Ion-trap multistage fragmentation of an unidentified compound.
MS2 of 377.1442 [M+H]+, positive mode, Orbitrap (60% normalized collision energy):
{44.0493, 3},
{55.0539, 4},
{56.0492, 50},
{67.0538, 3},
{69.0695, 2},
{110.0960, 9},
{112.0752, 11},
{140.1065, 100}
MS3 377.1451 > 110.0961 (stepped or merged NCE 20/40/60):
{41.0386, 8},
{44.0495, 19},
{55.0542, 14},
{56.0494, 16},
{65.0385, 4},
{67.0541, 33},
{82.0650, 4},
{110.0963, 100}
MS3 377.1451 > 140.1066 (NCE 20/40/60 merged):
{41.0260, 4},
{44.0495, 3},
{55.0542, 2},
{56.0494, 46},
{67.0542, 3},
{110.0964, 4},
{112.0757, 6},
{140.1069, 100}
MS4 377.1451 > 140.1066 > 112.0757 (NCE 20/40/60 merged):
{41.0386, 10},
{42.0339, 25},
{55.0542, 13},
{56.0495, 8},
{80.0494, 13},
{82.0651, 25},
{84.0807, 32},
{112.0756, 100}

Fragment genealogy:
C18H22FN4O2S+ -(C11H10FN3O2S)-> C7H12N+
C18H22FN4O2S+ -(C10H8FN3OS)-> C8H14NO+ -(C2H4)-> C6H10NO+
Question: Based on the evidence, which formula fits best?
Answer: C18H21FN4O2S
Question: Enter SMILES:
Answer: O=C(NCc1ccc(F)cc1)c1nnc(CN2CCOC3(CCC3)C2)s1
